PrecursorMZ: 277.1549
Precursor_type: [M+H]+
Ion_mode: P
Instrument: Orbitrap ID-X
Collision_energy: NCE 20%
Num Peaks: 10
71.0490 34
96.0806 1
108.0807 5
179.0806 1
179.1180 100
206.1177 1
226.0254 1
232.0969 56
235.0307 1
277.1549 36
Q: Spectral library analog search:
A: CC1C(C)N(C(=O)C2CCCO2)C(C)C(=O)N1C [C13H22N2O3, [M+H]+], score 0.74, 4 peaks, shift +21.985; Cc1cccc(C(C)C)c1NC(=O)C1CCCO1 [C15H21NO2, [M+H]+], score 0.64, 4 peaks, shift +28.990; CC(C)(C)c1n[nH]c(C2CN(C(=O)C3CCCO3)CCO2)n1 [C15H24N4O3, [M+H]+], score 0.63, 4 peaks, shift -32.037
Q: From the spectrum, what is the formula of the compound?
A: C15H20N2O3
Q: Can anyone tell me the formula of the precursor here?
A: C15H21N2O3+
Q: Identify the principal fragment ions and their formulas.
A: 232.0969 C13H14NO3+; 179.1180 C10H15N2O+; 71.0490 C4H7O+
Q: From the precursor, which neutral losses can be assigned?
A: C2H7N (dimethylamine or ethylamine) to 232.0969
Q: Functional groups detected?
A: amide, benzene ring
Q: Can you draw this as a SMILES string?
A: CCNC(=O)c1ccc(C)c(NC(=O)C2CCCO2)c1
